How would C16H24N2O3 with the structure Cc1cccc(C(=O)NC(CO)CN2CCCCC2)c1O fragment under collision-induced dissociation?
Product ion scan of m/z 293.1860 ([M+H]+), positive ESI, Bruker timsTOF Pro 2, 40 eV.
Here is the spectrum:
98.097 14 C6H12N+
107.050 4 C7H7O+
134.061 55 C8H8NO+
135.045 94 C8H7O2+
142.123 11 C8H16NO+
159.150 4 C8H19N2O+
160.076 4 C10H10NO+
208.097 100 C11H14NO3+
CCS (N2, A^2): 171.6
